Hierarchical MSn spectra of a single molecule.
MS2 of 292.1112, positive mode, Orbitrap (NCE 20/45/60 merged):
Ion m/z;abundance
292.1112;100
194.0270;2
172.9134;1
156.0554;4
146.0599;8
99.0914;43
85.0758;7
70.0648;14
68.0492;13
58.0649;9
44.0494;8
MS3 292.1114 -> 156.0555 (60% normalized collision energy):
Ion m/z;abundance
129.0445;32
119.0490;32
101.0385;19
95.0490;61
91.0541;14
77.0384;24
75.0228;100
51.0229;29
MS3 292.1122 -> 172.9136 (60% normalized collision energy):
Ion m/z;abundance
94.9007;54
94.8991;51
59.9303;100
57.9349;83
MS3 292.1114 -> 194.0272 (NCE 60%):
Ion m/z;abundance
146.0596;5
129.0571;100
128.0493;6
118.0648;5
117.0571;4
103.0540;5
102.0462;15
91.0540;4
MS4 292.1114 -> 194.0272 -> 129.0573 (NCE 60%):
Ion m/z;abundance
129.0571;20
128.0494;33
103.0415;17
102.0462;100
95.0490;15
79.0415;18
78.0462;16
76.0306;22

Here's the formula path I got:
C14H18N3O2S+ -(C5H10N2)-> C9H8NO2S+ -(HO2S)-> C9H7N+
{"adduct": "[M+H]+", "formula": "C14H17N3O2S", "smiles": "c1ccc(S(=O)(=O)N2CCCNCC2)c2ccncc12", "name": "Fasudil"}
